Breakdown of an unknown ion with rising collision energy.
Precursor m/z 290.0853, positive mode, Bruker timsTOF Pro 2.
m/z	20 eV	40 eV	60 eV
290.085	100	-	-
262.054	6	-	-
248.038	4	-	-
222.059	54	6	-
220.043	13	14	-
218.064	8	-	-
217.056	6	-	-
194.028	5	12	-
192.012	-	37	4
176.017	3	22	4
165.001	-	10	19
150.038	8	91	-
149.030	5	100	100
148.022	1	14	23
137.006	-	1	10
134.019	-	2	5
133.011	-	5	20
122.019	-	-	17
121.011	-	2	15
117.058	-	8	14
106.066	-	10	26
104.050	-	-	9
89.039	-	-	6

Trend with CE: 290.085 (C15H16NO3S+) dominant early, 149.030 (C8H7NS+) dominant late.
Precursor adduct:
[M+H]+
Based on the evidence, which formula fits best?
C15H15NO3S
SMILES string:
c1cc(NC(=O)C2CC2)cc2cc(C(=O)OCC)sc12
